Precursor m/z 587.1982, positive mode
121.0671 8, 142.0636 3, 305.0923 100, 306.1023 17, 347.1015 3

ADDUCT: [2M+Na]+
NEUTRAL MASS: 282.1038
FORMULA: C13H18N2O3S
RDBE: 6
SMILES: O(C)C(=O)C1(NC(=O)c2cnc(C)s2)CCCCC1
INSTRUMENT: Bruker timsTOF Pro 2
COLLISION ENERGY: 60 eV
CCS: 242.3
